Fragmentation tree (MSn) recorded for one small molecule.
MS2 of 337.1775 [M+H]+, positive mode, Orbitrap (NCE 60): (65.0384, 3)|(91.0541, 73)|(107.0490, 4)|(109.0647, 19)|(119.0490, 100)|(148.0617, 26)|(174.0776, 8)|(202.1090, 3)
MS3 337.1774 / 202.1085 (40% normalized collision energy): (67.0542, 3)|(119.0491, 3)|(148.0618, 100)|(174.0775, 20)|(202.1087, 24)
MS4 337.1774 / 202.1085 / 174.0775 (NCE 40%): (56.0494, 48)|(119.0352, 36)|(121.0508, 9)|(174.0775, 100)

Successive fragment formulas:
C18H21N6O+, minus C8H9NO gives C10H12N5+, minus C2H4 gives C8H8N5+
Best-fit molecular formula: C18H20N6O. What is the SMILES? Cc1ccccc1C(=O)NC1CCN(c2ncnc3nc[nH]c23)CC1.
